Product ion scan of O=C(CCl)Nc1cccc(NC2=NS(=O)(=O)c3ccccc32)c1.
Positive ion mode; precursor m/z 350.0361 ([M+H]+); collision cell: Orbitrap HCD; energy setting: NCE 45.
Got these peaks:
193.0760 100 <C13H9N2+> / 332.0251 85 <C15H11ClN3O2S+> / 257.0381 50 <C13H9N2O2S+> / 274.0646 50 <C13H12N3O2S+> / 210.1027 37 <C13H12N3+> / 166.0652 23 / 256.0300 23 / 350.0352 23 <C15H13ClN3O3S+> / 192.0681 22 <C13H8N2+> / 211.0868 21 / 107.0603 21 <C6H7N2+> / 184.0397 21 / 209.0948 20 <C13H11N3+> / 147.0552 19 <C8H7N2O+> / 108.0681 18 <C6H8N2+> / 222.1026 17 <C14H12N3+> / 232.0871 16 <C15H10N3+> / 275.0484 14 / 148.0629 12 / 80.0493 11
